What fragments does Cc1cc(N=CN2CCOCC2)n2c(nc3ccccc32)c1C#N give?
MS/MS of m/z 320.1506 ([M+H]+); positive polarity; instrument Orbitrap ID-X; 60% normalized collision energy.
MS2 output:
[70.0648,8] [C4H8N+], [86.0596,10] [C4H8NO+], [98.0596,9] [C5H8NO+], [119.0600,7], [182.0709,8], [195.0787,8], [196.0865,10], [207.0788,10] [C13H9N3+], [208.0865,84] [C13H10N3+], [223.0974,57] [C13H11N4+], [233.0818,17] [C14H9N4+], [235.0974,100] [C14H11N4+], [247.0970,9] [C15H11N4+], [249.1129,16] [C15H13N4+], [262.1083,6] [C15H12N5+], [320.1503,95] [C18H18N5O+].
